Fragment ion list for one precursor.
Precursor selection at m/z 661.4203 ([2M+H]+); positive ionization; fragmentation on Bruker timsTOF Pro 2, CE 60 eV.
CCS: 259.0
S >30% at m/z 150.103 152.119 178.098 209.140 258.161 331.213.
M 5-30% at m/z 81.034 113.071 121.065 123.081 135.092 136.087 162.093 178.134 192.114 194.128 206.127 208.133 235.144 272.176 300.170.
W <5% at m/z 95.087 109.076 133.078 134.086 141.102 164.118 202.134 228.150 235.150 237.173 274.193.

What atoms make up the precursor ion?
C36H53N8O4+
Peak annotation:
258.161 C15H20N3O+; 152.119 C8H14N3+; 150.103 C8H12N3+; 123.081 C8H11O+; 81.034 C5H5O+
Best-fit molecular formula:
C18H26N4O2
How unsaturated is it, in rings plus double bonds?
8
Resolved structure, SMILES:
Cc1c(C2C(NC(C)CCc3ccco3)CC(=O)N2C)cnn1C
